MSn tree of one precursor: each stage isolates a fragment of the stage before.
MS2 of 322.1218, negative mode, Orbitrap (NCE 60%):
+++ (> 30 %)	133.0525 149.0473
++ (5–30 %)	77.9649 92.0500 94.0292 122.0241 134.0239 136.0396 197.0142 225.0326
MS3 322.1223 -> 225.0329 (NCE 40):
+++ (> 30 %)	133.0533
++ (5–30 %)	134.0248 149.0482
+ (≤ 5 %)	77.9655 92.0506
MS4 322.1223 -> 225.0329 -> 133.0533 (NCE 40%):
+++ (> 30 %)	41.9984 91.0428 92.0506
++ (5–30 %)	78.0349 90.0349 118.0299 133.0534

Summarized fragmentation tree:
C15H20N3O3S- -(C6H11N)-> C9H9N2O3S- -(CH2NO2S)-> C8H7NO-
ADDUCT	[M-H]-
FORMULA	C15H21N3O3S
SMILES	CC(=O)Nc1ccc(S(=O)(=O)N2CC(N3CCCC3)C2)cc1
